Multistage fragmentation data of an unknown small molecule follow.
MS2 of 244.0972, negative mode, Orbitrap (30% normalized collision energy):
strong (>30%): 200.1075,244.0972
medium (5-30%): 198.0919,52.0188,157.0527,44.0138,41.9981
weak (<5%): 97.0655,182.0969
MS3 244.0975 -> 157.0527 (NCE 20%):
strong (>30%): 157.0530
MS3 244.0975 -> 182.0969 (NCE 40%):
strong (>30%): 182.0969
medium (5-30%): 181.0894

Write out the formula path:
C14H14NO3- -(C4H7O2)-> C10H7NO-
C14H14NO3- -(CH2O3)-> C13H12N-
adduct: [M-H]-
formula: C14H15NO3
smiles: O=C(O)C1C2CCC(C2)N1C(=O)c1ccccc1
